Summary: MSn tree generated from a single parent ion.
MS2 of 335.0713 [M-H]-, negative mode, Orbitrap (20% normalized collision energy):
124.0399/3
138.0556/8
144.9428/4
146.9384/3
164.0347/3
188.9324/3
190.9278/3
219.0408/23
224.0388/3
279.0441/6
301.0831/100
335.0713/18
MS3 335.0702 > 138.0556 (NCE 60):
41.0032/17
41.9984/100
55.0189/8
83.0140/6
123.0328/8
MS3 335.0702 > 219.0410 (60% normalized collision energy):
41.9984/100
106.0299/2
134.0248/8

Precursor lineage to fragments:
C15H15N2O5S- -(C8H7NO3S)-> C7H8NO2-
C15H15N2O5S- -(C5H8OS)-> C10H7N2O4-
Candidate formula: C15H16N2O5S
Structure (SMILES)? CC1SC(C)C(=O)N(CC(=O)Nc2ccc3c(c2)OCO3)C1=O
